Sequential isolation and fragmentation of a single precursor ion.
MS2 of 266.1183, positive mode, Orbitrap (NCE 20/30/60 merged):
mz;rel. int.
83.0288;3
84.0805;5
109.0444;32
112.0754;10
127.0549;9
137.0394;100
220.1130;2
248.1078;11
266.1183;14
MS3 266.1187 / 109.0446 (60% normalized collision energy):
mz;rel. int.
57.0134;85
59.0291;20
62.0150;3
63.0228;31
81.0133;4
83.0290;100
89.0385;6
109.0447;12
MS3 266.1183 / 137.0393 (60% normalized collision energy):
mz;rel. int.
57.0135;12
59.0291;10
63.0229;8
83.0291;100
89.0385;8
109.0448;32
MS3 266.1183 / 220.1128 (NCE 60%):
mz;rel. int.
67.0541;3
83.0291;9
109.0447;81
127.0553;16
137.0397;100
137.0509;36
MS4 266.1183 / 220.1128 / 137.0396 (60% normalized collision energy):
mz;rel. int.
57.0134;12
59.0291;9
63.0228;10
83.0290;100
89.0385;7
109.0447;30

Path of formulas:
C14H17FNO3+, minus C7H11NO3 gives C7H6F+
C14H17FNO3+, minus C6H11NO2 gives C8H6FO+
C14H17FNO3+, minus CH2O2 gives C13H15FNO+, minus C5H9N gives C8H6FO+
Which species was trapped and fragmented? [M+H]+. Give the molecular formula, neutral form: C14H16FNO3. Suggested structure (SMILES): Cc1cc(C(=O)N2CCCC(C(=O)O)C2)ccc1F.
